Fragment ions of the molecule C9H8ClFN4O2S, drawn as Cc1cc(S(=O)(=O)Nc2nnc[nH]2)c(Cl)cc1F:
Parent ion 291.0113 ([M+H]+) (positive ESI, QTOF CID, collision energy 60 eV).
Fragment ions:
75.0216:9%, 83.0294:27%, 84.0434:94%, 95.0297:17%, 96.0375:14%, 107.0302:100%, 108.0371:83%, 109.0331:5%, 111.0007:6%, 116.9911:43%, 122.0394:4%, 131.0059:13%, 136.0438:8%, 143.0065:71%, 149.0509:4%, 163.0551:8%, 189.0573:8%, 190.0669:15%
CCS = 159.3
